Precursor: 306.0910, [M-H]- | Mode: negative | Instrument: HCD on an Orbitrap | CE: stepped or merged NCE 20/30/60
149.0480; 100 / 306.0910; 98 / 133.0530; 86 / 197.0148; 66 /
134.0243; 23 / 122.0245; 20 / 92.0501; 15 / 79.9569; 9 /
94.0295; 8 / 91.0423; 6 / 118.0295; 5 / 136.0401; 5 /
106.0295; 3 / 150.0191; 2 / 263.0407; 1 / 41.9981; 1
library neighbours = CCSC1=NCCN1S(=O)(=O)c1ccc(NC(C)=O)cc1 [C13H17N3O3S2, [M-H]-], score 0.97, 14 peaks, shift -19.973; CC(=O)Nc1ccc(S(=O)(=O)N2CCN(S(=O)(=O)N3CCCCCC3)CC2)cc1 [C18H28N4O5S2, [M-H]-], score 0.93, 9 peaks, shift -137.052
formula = C14H17N3O3S
fragments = 197.0148 C8H7NO3S-; 133.0530 C8H7NO-; 118.0295 C7H4NO-; 92.0501 C6H6N-; 91.0423 C6H5N-; 79.9569 O3S-
smiles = CCc1nc(C)cn1S(=O)(=O)c1ccc(NC(C)=O)cc1
